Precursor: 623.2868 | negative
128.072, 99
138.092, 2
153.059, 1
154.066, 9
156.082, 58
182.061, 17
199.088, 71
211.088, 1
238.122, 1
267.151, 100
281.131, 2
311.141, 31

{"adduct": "[2M-H]-", "formula": "C18H20N2O3", "precursor_ion": "C36H39N4O6-", "fragments": "311.141 C18H19N2O3-, 267.151 C17H19N2O-, 199.088 C12H11N2O-, 156.082 C11H10N-, 128.072 C6H10NO2-", "smiles": "CC1CN(C(=O)CCc2ccnc3ccccc23)CC1C(=O)O", "name": "rac-(3R,4R)-4-methyl-1-[3-(quinolin-4-yl)propanoyl]pyrrolidine-3-carboxylic acid", "instrument": "Bruker timsTOF Pro 2", "collision_energy": "60 eV", "ccs": "247.5"}
